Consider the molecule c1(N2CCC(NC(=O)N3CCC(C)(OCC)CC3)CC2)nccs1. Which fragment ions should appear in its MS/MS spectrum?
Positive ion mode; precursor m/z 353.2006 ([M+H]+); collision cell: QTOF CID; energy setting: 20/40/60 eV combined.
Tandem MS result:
353.201, 150; 210.070, 1000; 167.064, 108; 144.139, 177; 142.087, 58; 139.033, 81; 113.017, 198; 98.097, 160
